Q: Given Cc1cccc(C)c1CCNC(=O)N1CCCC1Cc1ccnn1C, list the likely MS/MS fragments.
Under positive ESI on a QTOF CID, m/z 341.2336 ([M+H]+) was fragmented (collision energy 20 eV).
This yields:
70.0658 124 C4H8N+
97.0764 140 C5H9N2+
133.1016 40 C10H13+
166.1343 343 C9H16N3+
192.1135 572 C10H14N3O+
245.1653 59 C15H21N2O+
341.2342 999 C20H29N4O+
